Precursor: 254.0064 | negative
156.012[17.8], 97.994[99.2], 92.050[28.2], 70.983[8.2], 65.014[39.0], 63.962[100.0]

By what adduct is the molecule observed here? [M-H]-. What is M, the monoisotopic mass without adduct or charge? 255.0136. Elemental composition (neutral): C9H9N3O2S2. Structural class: Benzenoids > Benzene and substituted derivatives > Benzenesulfonamides. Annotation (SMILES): Nc1ccc(S(=O)(=O)Nc2nccs2)cc1. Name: sulfathiazole. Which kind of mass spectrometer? Orbitrap ID-X. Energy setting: NCE 60%.
